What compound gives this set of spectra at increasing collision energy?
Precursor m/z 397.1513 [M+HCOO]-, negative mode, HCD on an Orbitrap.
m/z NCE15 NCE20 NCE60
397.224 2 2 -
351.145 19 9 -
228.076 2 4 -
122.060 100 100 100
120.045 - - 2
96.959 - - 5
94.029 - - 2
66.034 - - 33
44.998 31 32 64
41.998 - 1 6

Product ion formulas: 351.145 C19H19N4O3-
Assigned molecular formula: C19H20N4O3
Structural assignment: O=C(NCC(O)c1ccc(-n2cccn2)cc1)c1noc2c1CCCC2
